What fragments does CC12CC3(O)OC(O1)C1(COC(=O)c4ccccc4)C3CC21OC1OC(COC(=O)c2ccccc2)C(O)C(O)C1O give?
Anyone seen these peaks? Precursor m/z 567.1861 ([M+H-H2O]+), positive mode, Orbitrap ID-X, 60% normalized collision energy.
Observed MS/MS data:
{"peakList": [[105.0331,100,"C7H5O+"],[81.0331,20,"C5H5O+"],[95.0488,14,"C6H7O+"],[79.0538,14,"C6H7+"],[105.0695,12,"C8H9+"],[69.0331,10,"C4H5O+"],[151.0750,10,"C9H11O2+"],[97.0280,9,"C5H5O2+"]]}
